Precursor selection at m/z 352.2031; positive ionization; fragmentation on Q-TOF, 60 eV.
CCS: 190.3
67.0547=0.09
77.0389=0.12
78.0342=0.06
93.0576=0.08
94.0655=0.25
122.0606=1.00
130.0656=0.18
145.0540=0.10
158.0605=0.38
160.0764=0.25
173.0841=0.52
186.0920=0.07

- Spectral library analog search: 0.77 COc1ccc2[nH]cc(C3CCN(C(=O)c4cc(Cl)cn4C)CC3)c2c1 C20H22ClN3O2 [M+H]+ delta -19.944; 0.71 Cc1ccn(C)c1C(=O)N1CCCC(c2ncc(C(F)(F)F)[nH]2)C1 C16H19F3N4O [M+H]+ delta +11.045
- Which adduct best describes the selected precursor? [M+H]+
- What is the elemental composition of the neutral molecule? C21H25N3O2
- Diagnostic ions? 130.0656 = indolylmethyl (quinolinium); 77.0389 = phenyl
- Report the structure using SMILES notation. COc1ccc2[nH]cc(C3CCN(C(=O)c4c(C)ccn4C)CC3)c2c1
